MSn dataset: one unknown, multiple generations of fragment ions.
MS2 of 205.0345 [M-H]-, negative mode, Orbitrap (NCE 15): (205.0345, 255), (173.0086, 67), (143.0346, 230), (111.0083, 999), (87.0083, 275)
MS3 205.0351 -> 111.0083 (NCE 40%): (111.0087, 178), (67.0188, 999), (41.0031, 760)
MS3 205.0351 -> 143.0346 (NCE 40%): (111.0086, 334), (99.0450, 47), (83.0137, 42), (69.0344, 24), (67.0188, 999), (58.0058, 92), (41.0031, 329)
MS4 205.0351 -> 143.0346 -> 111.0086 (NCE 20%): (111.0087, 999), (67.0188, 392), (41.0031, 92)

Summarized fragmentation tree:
C7H9O7- -(C2H6O4)-> C5H3O3-
C7H9O7- -(CH2O3)-> C6H7O4- -(CH4O)-> C5H3O3-
Provide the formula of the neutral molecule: C7H10O7. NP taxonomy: Fatty acids; Fatty Acids and Conjugates; Hydroxy fatty acids. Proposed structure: COC(=O)CC(O)(CC(=O)O)C(=O)O. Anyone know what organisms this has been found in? Opuntia ficus-indica.
